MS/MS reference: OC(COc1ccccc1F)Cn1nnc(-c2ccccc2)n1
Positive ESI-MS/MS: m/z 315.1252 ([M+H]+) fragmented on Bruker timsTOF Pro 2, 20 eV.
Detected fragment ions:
strong, 30-100% | 147.0670 315.1255
medium, 5-30% | 104.0496 151.0557 139.0559 125.0401
weak, 0-5% | 169.0659 119.0609 203.0926 287.1188
CCS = 169.6
